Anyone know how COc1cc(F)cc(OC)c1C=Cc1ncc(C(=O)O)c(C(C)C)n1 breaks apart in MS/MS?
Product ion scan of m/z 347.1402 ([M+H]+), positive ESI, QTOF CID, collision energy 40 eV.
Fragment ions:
```
mz[327.135]=100
mz[317.094]=8
mz[315.115]=22
mz[312.111]=50
mz[311.104]=12
mz[301.099]=35
mz[283.107]=10
mz[269.102]=18
mz[268.121]=34
mz[267.113]=22
mz[208.077]=8
mz[122.061]=11
mz[96.081]=25
mz[94.066]=22
mz[81.058]=11
mz[80.050]=8
```
